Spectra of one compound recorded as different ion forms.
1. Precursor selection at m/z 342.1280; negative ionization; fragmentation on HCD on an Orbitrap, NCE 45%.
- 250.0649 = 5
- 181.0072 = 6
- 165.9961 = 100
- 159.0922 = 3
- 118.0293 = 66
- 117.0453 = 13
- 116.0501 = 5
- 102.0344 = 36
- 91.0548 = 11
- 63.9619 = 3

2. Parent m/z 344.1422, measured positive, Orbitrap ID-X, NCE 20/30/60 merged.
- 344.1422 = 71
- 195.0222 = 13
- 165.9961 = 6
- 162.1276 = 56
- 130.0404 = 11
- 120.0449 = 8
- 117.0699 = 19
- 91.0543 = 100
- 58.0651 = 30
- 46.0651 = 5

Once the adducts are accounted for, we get 343.1353 from 342.1280 as [M-H]-, 343.1349 from 344.1422 as [M+H]+.
Which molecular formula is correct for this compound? C18H21N3O2S. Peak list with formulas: from the [M+H]+ precursor, 195.0222 C8H7N2O2S+; 162.1276 C11H16N+; 117.0699 C9H9+; 91.0543 C7H7+; 58.0651 C3H8N+. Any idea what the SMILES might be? CN(C)CC(Cc1ccccc1)NS(=O)(=O)c1ccc(C#N)cc1.
